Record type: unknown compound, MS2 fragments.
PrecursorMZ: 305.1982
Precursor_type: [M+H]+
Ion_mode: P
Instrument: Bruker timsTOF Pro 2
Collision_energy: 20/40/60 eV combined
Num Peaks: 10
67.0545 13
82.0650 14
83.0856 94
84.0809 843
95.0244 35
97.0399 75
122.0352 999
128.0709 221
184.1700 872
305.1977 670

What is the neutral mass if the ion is [M+H]+? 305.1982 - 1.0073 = 304.1909 Da.
10 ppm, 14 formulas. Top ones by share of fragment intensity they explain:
C14H29N2O3P -2.2 ppm, 99%
C15H29ClN2O2 -2.7 ppm, 97%
C16H24N4O2 +3.3 ppm, 100%
C16H24N4O2 (+3.3 ppm, RDBE 7) gives the best fit to the product ions.
Interpreting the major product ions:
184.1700 C11H22NO+, loss of C5H3N3O
128.0709 C6H10NO2+, loss of C10H15N3
122.0352 C5H4N3O+, loss of C11H21NO
97.0399 C4H5N2O+, loss of C12H20N2O
84.0809 C5H10N+, loss of C11H15N3O2; tetrahydropyridinium (piperidine type)
83.0856 C6H11+, loss of C10H14N4O2
Portions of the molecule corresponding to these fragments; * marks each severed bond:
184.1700 *N1CCC(OCC2CCCC2)CC1
128.0709 *OC1CCN(C(*)=O)CC1
122.0352 *C(=O)Nc1ccncn1
84.0809 *C1CCN(*)CC1
All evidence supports C16H24N4O2 with the connectivity c1cncnc1NC(=O)N1CCC(OCC2CCCC2)CC1.
